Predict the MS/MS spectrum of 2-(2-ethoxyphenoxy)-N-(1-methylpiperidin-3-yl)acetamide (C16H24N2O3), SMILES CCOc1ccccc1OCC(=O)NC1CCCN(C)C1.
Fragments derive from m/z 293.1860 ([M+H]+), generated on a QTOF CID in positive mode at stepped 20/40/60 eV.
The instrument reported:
70.065	155	C4H8N+
82.065	84	C5H8N+
96.081	149	C6H10N+
97.089	206	C6H11N+
98.097	876	C6H12N+
156.126	43	C8H16N2O+
293.187	999	C16H25N2O3+
Collision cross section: 175.1
